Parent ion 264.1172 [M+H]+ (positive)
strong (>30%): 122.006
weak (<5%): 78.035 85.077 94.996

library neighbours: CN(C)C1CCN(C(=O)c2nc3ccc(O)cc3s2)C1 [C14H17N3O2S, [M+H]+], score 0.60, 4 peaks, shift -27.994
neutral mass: 263.1092
candidate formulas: C13H17N3OS (+2.6 ppm), C10H15F2N3O3 (+6.7 ppm), C8H17F4N3S (+7.6 ppm), C15H18ClNO (+8.5 ppm), C7H17ClF3N5 (-9.6 ppm); 18 CHNOPSFCl formulas within 10 ppm
formula: C13H17N3OS
rdbe: 7
smiles: CCC(=O)N1CCC(NCc2cc(C#N)cs2)C1
instrument: Bruker timsTOF Pro 2
collision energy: 40 eV
ccs: 156.5
